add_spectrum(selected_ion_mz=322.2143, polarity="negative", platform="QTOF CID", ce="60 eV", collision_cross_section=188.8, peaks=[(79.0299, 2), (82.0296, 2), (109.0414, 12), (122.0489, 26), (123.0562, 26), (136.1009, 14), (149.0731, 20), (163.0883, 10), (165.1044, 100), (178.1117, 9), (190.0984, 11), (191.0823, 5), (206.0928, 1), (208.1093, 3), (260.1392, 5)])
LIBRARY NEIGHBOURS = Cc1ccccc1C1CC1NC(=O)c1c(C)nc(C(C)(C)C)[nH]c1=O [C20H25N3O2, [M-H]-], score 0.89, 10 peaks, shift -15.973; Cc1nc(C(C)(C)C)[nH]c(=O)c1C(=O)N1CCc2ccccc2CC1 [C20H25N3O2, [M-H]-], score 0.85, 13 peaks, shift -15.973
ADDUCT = [M-H]-
FORMULA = C17H29N3O3
FRAGMENTS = 190.0984 C10H12N3O-; 165.1044 C9H13N2O-; 149.0731 C8H9N2O-; 136.1009 C8H12N2-; 109.0414 C5H5N2O-
SMILES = Cc1nc(C(C)(C)C)[nH]c(=O)c1C(=O)NCC(O)C(CC)CC
